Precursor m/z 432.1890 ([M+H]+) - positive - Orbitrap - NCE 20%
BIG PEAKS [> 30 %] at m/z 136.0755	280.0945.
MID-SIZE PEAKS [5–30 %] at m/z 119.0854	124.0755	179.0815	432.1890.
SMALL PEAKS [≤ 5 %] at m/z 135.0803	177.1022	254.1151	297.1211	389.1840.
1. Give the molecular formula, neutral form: C23H24F3N3O2
2. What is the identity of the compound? DM-01
3. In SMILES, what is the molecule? c1cc(C(F)(F)F)ccc1Cn1cc(C)c(C(=O)NCc2c(C)cc(C)[nH]c2=O)c1C
